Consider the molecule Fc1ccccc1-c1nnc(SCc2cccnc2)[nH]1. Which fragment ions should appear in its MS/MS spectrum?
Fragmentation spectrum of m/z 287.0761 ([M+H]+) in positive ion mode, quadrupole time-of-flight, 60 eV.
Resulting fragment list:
	80.050;10 C5H6N+
	90.034;5 C6H4N+
	92.050;43 C6H6N+
	93.058;100
	102.035;7
	117.045;8
	122.041;14
	124.022;19 C6H6NS+
Collision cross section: 167.1
